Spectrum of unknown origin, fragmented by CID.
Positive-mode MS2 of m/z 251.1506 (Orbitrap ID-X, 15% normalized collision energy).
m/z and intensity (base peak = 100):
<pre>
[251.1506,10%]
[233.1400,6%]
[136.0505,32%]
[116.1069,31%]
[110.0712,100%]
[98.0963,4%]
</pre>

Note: [M+H]+ assumed; M = 251.1506 - 1.0073 = 250.1433 Da.
Got 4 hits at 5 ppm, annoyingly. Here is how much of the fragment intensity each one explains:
C12H18N4O2 +1.4 ppm, 100%
C9H19FN4O3 -3.2 ppm, 23%
C12H26OS2 +3.3 ppm, 3%
C7H19ClN8 +4.8 ppm, 21%
Result: C12H18N4O2 explains the most MS/MS signal at +1.4 ppm, RDBE 6.
How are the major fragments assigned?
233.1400 C12H17N4O+, loss of water (H2O)
136.0505 C6H6N3O+, loss of C6H13NO
116.1069 C6H14NO+, loss of C6H5N3O
110.0712 C5H8N3+, loss of C7H11NO2
98.0963 C6H12N+, loss of C6H7N3O2
Answer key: 3-[2-(1-hydroxycyclobutyl)ethyl]-1-[(pyridazin-3-yl)methyl]urea (C12H18N4O2); SMILES O=C(NCCC1(O)CCC1)NCc1cccnn1
